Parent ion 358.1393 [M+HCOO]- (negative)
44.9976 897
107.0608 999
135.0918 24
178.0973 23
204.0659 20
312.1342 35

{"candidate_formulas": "C12H28ClN3S2 (-0.7 ppm), C12H19F4N3O2 (-0.8 ppm), C11H20N7O2P (-1.6 ppm), C15H18F3N3O (+2.9 ppm), C17H19N3O3 (-4.9 ppm); 18 CHNOPSFCl formulas within 5 ppm", "formula": "C17H19N3O3", "fragments": "312.1342 C17H18N3O3-; 107.0608 C6H7N2-; 44.9976 CHO2-", "smiles": "C1(C(=O)NCc2ccc3c(c2)OCO3)CCc2nc(C)[nH]c2C1", "instrument": "Orbitrap ID-X", "collision_energy": "60% (normalized)"}
